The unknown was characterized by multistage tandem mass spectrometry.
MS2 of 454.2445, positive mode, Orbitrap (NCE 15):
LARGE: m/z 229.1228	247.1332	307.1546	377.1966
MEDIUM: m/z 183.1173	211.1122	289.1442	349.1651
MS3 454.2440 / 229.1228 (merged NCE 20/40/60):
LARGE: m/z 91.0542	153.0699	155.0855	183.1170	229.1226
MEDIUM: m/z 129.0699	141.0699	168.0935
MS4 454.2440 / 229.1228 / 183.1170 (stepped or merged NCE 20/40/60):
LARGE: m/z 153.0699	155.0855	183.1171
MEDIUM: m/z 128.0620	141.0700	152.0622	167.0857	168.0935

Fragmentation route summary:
C23H36NO8+, minus C8H19NO6 gives C15H17O2+, minus CH2O2 gives C14H15+
Adduct: [M+NH4]+
Formula: C23H32O8
Np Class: Terpenoids > Sesquiterpenoids > Germacrane sesquiterpenoids
Smiles: C(C)(C)C(=O)OCC1=C(C(C)CCCOC(C)=O)C(OC(C)=O)C2C(=C)C(=O)OC2C1
Reported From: Eriophyllum lanatum
